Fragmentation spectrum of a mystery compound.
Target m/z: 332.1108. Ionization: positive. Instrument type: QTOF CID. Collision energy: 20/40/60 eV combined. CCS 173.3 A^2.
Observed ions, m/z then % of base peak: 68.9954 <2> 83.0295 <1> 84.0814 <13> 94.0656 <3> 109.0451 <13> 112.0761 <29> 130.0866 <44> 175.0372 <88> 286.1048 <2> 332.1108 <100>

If [M+H]+ is correct, the neutral compound is 332.1108 - 1.0073 = 331.1035 Da.
Mass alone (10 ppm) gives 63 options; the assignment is C15H16F3NO4, error +1.2 ppm, RDBE 7.
Annotated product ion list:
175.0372 C8H6F3O+, loss of C7H11NO3
130.0866 C6H12NO2+, loss of C9H5F3O2
112.0761 C6H10NO+, loss of C9H7F3O3
94.0656 C6H8N+, loss of C9H9F3O4
84.0814 C5H10N+, loss of C10H7F3O4; tetrahydropyridinium (piperidine type)
Annotated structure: 1-{2-[4-(trifluoromethoxy)phenyl]acetyl}piperidine-4-carboxylic acid (C15H16F3NO4), O=C(O)C1CCN(C(=O)Cc2ccc(OC(F)(F)F)cc2)CC1
